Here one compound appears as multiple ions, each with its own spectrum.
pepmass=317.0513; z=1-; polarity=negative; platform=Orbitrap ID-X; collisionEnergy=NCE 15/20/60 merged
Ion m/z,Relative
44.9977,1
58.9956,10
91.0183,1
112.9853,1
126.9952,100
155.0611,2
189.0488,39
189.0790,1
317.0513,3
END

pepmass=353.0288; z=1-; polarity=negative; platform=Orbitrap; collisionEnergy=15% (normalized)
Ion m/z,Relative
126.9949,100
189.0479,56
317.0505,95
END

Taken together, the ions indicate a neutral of 318.0586 from 317.0513 as [M-H]-, 318.0594 from 353.0288 as [M+Cl]-.
Question: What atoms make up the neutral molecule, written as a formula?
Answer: C16H15ClN2OS
Question: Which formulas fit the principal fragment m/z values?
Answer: from the [M-H]- precursor, 189.0488 C10H9N2S-, 126.9952 C6H4ClO-, 58.9956 C2H3S-
Question: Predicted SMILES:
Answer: c1cc(OCCSCc2nc3ccccc3[nH]2)ccc1Cl
